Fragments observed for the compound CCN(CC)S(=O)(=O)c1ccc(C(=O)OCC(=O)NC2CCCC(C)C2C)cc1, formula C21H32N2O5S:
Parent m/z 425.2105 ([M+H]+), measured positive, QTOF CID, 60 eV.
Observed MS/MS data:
[63.985, 10]
[76.030, 5] = C6H4+
[77.039, 64] = C6H5+
[79.054, 4] = C6H7+
[92.017, 36] = C2H6NOS+
[104.026, 7] = C7H4O+
[105.034, 100] = C7H5O+
[118.066, 5] = C8H8N+
[119.073, 7] = C8H9N+
[120.048, 27] = C4H10NOS+
[120.081, 6] = C8H10N+
[133.089, 20] = C9H11N+
[139.993, 8] = C6H4O2S+
[148.113, 6] = C10H14N+
[176.108, 85] = C11H14NO+
[197.051, 11] = C9H11NO2S+
[240.069, 10] = C11H14NO3S+
Ion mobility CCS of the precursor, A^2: 217.3
